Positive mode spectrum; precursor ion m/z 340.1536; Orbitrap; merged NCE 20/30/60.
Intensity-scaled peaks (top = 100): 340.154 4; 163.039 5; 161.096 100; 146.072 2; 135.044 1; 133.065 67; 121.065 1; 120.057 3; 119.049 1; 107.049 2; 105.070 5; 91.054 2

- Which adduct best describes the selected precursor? [M+H]+
- What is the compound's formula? C20H21NO4
- Write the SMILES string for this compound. COC(=O)c1ccc(C(=O)NC(C)Cc2ccc3c(c2)CCO3)cc1
